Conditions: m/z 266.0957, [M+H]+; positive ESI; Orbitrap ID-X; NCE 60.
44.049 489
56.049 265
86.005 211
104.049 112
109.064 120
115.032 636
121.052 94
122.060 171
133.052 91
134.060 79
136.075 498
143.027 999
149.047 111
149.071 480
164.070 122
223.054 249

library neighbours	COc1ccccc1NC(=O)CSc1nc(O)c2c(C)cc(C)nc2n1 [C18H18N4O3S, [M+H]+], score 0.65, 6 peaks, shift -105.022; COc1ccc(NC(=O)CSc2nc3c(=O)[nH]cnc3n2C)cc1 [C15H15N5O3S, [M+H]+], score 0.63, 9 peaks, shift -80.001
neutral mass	265.0885
formula	C12H15N3O2S
fragments	223.054 C10H11N2O2S+; 143.027 C5H7N2OS+; 136.075 C8H10NO+; 122.060 C7H8NO+; 115.032 C4H7N2S+; 86.005 C3H4NS+; 56.049 C3H6N+; 44.049 C2H6N+
groups	amide, methoxy, thioether, benzene ring
smiles	COc1ccc(NC(=O)CSC2=NCCN2)cc1
